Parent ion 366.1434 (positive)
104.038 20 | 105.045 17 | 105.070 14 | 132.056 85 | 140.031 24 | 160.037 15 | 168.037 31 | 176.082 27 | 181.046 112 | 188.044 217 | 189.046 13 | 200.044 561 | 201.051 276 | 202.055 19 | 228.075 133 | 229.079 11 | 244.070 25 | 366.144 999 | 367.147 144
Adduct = [M+H]+
Neutral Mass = 365.1351
Formula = C18H18F3N3O2
Fragments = 228.075 C10H9F3N3+, 200.044 C8H5F3N3+, 188.044 C7H5F3N3+
Groups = alcohol, benzene ring, pyridine, pyrazole, trifluoromethyl
Smiles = Cc1ccc(OCC(O)Cn2nc(C(F)(F)F)c3cnccc32)c(C)c1
Instrument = Bruker timsTOF Pro 2
Collision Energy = 20/40/60 eV combined
Ccs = 185.7
